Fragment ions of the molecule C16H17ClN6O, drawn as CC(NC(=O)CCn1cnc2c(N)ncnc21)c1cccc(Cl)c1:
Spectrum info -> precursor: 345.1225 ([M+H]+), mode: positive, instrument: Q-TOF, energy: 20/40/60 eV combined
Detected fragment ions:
72.046 58 C3H6NO+
77.040 34 C6H5+
103.055 172 C8H7+
119.036 56 C5H3N4+
136.063 482 C5H6N5+
139.032 254 C8H8Cl+
190.073 28 C8H8N5O+
210.069 22 C11H13ClNO+
345.123 999 C16H18ClN6O+
Collision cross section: 171.9
